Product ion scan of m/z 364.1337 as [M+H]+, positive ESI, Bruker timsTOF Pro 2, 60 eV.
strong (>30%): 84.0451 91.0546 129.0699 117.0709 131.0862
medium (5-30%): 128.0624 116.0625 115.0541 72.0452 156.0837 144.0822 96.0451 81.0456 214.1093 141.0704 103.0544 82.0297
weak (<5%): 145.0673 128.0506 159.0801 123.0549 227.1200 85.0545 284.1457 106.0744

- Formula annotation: C17H21N3O4S
- What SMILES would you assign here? CS(=O)(=O)N1CCOC(c2nnc(C3(Cc4ccccc4)CC3)o2)C1
- Which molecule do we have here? 2-[5-(1-benzylcyclopropyl)-1,3,4-oxadiazol-2-yl]-4-methanesulfonylmorpholine
